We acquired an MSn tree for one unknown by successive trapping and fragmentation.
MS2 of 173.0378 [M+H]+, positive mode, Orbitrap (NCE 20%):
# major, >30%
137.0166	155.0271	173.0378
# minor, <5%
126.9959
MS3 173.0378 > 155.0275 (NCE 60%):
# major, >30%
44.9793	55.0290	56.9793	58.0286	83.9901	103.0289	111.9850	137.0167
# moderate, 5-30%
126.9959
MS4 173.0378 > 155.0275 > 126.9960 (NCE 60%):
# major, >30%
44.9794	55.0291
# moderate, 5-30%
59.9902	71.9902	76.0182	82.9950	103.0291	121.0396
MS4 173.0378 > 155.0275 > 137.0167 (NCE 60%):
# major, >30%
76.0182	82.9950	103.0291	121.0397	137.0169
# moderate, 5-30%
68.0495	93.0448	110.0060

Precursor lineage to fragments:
C6H9N2O2S+ -(H2O)-> C6H7N2OS+ -(C2H4)-> C4H3N2OS+
C6H9N2O2S+ -(H2O)-> C6H7N2OS+ -(H2O)-> C6H5N2S+
1. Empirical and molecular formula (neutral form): C6H8N2O2S
2. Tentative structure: CCNc1scnc1C(=O)O
